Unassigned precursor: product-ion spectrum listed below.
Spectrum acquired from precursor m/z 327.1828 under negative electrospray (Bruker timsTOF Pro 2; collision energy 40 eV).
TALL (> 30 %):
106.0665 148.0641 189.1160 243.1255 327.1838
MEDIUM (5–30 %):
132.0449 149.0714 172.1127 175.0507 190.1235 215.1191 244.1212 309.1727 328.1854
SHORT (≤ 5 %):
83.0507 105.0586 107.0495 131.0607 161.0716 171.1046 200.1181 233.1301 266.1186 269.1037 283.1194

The [M-H]- assignment implies a neutral mass of 327.1828 + 1.0073 = 328.1901 Da.
30 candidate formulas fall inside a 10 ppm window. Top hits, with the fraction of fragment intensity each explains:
C18H24N4O2 +0.5 ppm, 99%
C13H25ClN8 +3.1 ppm, 92%
C16H29N2O3P -4.6 ppm, 91%
C11H21FN10O +5.2 ppm, 99%
Candidate C18H24N4O2 preferred (+0.5 ppm, RDBE 9); candidates such as C11H21FN10O achieve the same coverage only with more heteroatom kinds.
The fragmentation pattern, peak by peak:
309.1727 C18H21N4O-, loss of water (H2O)
243.1255 C13H15N4O-, loss of C5H8O
190.1235 C12H16NO-, loss of C6H7N3O
148.0641 C8H8N2O-, loss of C10H15N2O
106.0665 C7H8N-, loss of C11H15N3O2
Fragment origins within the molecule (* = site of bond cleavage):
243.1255 *Nc1ccc(C(=O)NCc2cncn2C)cc1C
190.1235 *c1ccc(NC(=O)CC(C)C)c(C)c1
148.0641 *NC(=O)c1ccc(N*)c(C)c1
106.0665 *Nc1ccc(*)cc1C
The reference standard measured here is 3-methyl-N-[(1-methyl-1H-imidazol-5-yl)methyl]-4-(3-methylbutanamido)benzamide, C18H24N4O2, Cc1cc(C(=O)NCc2cncn2C)ccc1NC(=O)CC(C)C.
